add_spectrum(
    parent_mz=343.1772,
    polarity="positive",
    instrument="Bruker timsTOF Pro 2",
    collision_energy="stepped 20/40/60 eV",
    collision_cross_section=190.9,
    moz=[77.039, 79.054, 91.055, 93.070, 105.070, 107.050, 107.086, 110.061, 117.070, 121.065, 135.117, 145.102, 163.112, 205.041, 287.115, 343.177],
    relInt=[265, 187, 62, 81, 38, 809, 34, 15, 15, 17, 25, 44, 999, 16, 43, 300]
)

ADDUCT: [M+H]+
NEUTRAL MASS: 342.1692
PRECURSOR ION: C18H23N4O3+
FRAGMENTS: 163.112 C11H15O+; 107.050 C7H7O+; 77.039 C6H5+
FORMULA: C18H22N4O3
RDBE: 10
NAME: 1,3-dimethyl-7-{[3-(2-methylpropoxy)phenyl]methyl}-2,3,6,7-tetrahydro-1H-purine-2,6-dione
SMILES: CC(C)COc1cccc(Cn2cnc3c2c(=O)n(C)c(=O)n3C)c1
